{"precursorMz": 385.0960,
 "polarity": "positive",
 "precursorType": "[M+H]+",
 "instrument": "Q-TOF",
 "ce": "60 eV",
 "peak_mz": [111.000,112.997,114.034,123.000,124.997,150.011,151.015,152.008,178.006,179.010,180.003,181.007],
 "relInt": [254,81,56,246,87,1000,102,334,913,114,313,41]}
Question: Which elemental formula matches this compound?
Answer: C20H17ClN2O4
Question: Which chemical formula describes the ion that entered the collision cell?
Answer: C20H18ClN2O4+
Question: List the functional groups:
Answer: amide, benzene ring, aryl chloride
Question: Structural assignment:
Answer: Cc1onc(-c2ccccc2Cl)c1C(=O)NCC1COc2ccccc2O1
Question: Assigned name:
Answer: 3-(2-chlorophenyl)-N-[(2,3-dihydro-1,4-benzodioxin-2-yl)methyl]-5-methyl-1,2-oxazole-4-carboxamide
